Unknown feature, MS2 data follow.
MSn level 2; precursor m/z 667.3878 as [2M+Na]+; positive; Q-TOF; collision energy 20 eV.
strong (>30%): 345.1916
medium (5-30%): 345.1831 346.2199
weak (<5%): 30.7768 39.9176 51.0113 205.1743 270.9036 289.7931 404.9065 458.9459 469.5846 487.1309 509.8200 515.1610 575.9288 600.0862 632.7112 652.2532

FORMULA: C16H26N4O3
GROUPS: amide, morpholine, pyrimidine
SMILES: Cc1ccnc(N2CC(COCC(=O)N(C)C)OC(C)(C)C2)n1
